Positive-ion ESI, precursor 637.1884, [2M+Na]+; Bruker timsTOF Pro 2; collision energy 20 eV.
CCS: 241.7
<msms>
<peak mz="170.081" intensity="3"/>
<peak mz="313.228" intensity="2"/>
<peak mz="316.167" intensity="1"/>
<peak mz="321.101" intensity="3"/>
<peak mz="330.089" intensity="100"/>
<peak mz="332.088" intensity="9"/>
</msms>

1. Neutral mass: 307.0991
2. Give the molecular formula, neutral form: C14H17N3O3S
3. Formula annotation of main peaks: 330.089 C14H17N3NaO3S+
4. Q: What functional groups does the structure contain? carboxylic acid; amide; thiazole
5. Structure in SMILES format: Cc1cc(C(=O)NCCCC(=O)O)c(C)n1-c1nccs1
